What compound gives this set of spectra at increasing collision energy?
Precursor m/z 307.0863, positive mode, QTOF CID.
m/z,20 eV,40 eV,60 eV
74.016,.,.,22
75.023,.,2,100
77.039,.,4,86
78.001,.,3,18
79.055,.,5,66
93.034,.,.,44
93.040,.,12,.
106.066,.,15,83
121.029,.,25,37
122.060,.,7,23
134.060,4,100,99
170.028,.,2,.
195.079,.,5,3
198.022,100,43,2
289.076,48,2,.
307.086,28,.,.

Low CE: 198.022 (C8H8NO3S+) most intense. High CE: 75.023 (C6H3+) most intense.
Question: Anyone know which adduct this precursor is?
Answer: [M+H]+
Question: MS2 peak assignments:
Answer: 289.076 C13H13N4O2S+, 198.022 C8H8NO3S+, 134.060 C8H8NO+, 122.060 C7H8NO+, 106.066 C7H8N+, 79.055 C6H7+, 78.001 CH4NOS+, 77.039 C6H5+
Question: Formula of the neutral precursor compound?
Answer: C13H14N4O3S
Question: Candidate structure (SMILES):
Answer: CNS(=O)(=O)c1ccc(C(=O)NCc2ncccn2)cc1
